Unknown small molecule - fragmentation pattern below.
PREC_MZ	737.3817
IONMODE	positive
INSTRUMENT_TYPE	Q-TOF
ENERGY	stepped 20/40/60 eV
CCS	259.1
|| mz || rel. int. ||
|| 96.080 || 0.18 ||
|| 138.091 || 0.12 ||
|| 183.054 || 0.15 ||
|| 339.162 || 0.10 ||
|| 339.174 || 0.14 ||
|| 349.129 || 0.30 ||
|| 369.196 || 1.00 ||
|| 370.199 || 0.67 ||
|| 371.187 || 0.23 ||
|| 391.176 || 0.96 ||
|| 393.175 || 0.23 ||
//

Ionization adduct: [2M+H]+. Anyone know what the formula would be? C19H29ClN2O3. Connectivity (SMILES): CCOc1ccc(Cl)cc1CCNC(=O)N1CCCC(C)(OC)CC1.
